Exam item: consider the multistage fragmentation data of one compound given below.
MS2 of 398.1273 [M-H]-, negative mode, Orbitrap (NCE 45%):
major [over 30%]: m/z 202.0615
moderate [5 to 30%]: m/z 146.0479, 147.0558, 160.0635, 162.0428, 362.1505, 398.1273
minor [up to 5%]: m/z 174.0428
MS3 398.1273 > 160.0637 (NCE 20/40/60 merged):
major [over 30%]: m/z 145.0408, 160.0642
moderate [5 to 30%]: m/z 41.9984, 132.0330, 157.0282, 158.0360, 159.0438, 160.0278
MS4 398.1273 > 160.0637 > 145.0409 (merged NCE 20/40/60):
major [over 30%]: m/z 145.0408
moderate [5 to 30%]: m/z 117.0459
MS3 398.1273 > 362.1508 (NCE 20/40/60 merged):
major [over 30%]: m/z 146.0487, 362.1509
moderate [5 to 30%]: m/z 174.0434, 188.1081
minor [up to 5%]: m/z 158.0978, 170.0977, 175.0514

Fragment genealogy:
C21H21ClN3O3- -(ClH)-> C21H20N3O3-
1. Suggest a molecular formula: C21H22ClN3O3
2. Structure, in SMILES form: Cn1c(=O)[nH]c2ccc(C(=O)NCC3(c4ccccc4Cl)CCOCC3)cc21
